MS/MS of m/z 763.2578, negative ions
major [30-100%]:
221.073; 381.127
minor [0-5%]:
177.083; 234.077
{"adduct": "[2M-H]-", "formula": "C21H19FN2O4", "precursor_ion": "C42H37F2N4O8-", "fragments": "221.073 C11H10FN2O2-", "groups": "carboxylic acid; amide; benzene ring; indole; aryl fluoride", "smiles": "O=C(O)C(Cc1c[nH]c2cc(F)ccc12)NC(=O)C1CCOc2ccccc21", "instrument": "Bruker timsTOF Pro 2", "collision_energy": "stepped 20/40/60 eV", "ccs": "255.2"}
